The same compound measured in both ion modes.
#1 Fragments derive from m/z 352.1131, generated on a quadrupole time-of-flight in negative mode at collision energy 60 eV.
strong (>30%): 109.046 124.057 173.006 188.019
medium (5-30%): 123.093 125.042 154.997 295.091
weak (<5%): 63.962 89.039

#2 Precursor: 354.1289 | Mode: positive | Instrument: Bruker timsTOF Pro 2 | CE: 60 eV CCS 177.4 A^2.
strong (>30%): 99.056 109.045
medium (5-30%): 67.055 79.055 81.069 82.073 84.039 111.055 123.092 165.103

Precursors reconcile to 353.1204 from 352.1131 as [M-H]-; 353.1216 from 354.1289 as [M+H]+.
FORMULA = C16H20FN3O3S
FRAGMENTS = from the [M-H]- precursor, 188.019 C7H7FNO2S-; 154.997 C7H4FOS-; 109.046 C7H6F-; 89.039 C7H5-
SMILES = Cc1nnc(CC2CCC(NS(=O)(=O)c3cc(F)ccc3C)C2)o1
NAME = 5-fluoro-2-methyl-N-[(1S,3R)-3-[(5-methyl-1,3,4-oxadiazol-2-yl)methyl]cyclopentyl]benzene-1-sulfonamide
